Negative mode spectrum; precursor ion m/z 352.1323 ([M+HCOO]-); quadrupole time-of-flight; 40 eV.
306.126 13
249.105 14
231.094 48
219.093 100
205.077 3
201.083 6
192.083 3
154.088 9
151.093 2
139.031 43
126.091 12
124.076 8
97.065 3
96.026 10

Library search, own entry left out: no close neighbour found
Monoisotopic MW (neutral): 307.1332
Suggest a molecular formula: C15H18FN3O3
Write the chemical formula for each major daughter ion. 306.126 C15H17FN3O3-, 249.105 C13H14FN2O2-, 231.094 C13H12FN2O-, 219.093 C12H12FN2O-, 139.031 C6H4FN2O-, 126.091 C7H12NO-, 124.076 C7H10NO-, 96.026 C5H3FN-
Identify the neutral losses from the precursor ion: CH2O2 (formic acid from the adduct) to 306.126
Equivalents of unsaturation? 8
Proposed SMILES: CNC(=O)C12CCOCC1CN(C(=O)c1ccc(F)cn1)C2
